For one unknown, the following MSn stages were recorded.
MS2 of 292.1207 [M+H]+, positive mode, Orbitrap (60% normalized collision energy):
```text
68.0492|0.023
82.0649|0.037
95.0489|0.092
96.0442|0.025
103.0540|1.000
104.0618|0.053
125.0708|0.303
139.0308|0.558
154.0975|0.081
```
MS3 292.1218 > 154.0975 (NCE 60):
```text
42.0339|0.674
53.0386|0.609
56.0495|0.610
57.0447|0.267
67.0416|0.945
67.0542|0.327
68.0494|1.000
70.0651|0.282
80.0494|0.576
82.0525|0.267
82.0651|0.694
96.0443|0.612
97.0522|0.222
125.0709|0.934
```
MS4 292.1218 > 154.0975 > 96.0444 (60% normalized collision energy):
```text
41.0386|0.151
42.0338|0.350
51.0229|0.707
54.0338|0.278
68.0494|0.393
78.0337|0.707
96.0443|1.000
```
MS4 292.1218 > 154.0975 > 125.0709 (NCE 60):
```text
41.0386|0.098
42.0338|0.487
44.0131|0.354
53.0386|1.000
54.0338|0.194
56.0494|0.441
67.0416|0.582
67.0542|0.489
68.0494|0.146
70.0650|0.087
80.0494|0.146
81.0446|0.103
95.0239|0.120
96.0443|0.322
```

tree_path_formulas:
C15H19ClN3O+ -(C8H7Cl)-> C7H12N3O+ -(C2H6N2)-> C5H6NO+
C15H19ClN3O+ -(C8H7Cl)-> C7H12N3O+ -(CH3N)-> C6H9N2O+
{"formula": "C15H18ClN3O", "smiles": "CC(c1ccc(Cl)cc1)N1CCc2c(n(C)[nH]c2=O)C1"}
